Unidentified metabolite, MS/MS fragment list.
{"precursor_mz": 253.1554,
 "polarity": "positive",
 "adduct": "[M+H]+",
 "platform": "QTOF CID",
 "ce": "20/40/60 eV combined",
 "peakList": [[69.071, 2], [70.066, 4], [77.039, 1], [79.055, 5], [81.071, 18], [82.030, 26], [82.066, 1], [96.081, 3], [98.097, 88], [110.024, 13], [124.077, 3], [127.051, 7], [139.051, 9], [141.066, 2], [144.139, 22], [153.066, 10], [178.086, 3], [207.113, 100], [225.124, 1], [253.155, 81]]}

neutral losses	C2H6O (ethanol) to 207.113
formula	C13H20N2O3
smiles	CCOCC1CCCN(C(=O)Cc2ccon2)C1
